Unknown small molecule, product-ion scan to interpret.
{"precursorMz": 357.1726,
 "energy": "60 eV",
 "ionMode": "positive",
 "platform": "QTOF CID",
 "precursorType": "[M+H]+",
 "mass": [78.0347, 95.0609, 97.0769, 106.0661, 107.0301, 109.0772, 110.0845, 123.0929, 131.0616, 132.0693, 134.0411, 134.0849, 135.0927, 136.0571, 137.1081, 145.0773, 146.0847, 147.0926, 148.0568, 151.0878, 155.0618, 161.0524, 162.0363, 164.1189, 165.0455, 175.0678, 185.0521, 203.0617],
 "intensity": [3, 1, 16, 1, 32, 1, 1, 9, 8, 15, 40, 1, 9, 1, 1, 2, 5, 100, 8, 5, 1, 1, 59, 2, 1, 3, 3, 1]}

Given [M+H]+, one obtains M = 357.1726 - 1.0073 = 356.1653 Da.
Even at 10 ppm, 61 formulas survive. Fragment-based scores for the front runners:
C19H21FN4O2 +1.3 ppm, 100%
C16H22F2N4O3 -1.9 ppm, 98%
C14H22ClFN8 +3.7 ppm, 98%
C12H18F2N10O +5.6 ppm, 99%
Most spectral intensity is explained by C19H21FN4O2; it sits at +1.3 ppm with RDBE 11.
With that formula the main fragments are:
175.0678 C10H8FN2+, loss of C9H14N2O2
162.0363 C9H5FNO+, loss of C10H17N3O
134.0411 C8H5FN+, loss of C11H17N3O2
97.0769 C5H9N2+, loss of C14H13FN2O2
Substructures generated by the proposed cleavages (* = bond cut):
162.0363 *C(=O)c1cc2c(F)cccc2[nH]1
134.0411 *c1cc2c(F)cccc2[nH]1
97.0769 *c1nc(C)c(C)[nH]1
The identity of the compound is Cc1nc(C2CC(OC)CN2C(=O)c2cc3c(F)cccc3[nH]2)[nH]c1C, formula C19H21FN4O2.
